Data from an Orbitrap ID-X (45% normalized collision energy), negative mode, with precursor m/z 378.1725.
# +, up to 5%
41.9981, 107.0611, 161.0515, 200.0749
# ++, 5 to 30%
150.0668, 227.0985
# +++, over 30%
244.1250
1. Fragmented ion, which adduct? [M-H]-
2. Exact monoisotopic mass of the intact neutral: 379.1808
3. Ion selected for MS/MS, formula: C21H21FN5O-
4. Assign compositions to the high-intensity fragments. 244.1250 C14H15FN3-; 227.0985 C14H12FN2-; 150.0668 C7H8N3O-
5. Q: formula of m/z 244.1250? C14H15FN3-
6. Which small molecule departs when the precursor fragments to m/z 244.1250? C7H6N2O
7. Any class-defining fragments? 41.9981 = cyanate
8. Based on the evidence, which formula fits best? C21H22FN5O
9. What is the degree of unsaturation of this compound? 13
10. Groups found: amide; benzene ring; piperidine; imidazole; pyrimidine; aryl fluoride
11. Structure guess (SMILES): c1c(F)cccc1-c1cnc(C2CCCCN2C(=O)CCc2cncnc2)[nH]1
12. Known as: 1-{2-[4-(3-fluorophenyl)-1H-imidazol-2-yl]piperidin-1-yl}-3-(pyrimidin-5-yl)propan-1-one
